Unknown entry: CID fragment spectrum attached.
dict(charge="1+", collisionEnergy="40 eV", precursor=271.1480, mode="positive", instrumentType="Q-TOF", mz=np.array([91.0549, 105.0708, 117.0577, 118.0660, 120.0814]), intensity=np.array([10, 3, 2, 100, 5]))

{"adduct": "[M+H]+", "precursor_ion": "C13H23N2O2S+", "fragments": "120.0814 C8H10N+; 118.0660 C8H8N+; 105.0708 C8H9+; 91.0549 C7H7+", "formula": "C13H22N2O2S", "groups": "tertiary amine, sulfonamide, benzene ring", "smiles": "C(c1ccccc1CNS(C)(=O)=O)N(C)C(C)C"}
